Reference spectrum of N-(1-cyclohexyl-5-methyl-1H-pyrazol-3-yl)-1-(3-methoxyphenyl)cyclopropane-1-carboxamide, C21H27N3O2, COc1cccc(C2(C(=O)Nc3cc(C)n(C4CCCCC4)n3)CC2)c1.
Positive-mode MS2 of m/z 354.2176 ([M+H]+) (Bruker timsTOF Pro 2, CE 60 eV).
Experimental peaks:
> 30 %: 91.054 [C7H7+]	115.054 [C9H7+]	117.070 [C9H9+]	147.081 [C10H11O+] | 5–30 %: 98.071 [C4H8N3+]	104.062 [C8H8+]	107.049 [C7H7O+]	119.086 [C9H11+]	131.049 [C9H7O+]	132.057 [C7H6N3+]	211.087 [C13H11N2O+]	227.118 [C14H15N2O+]
CCS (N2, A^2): 196.5
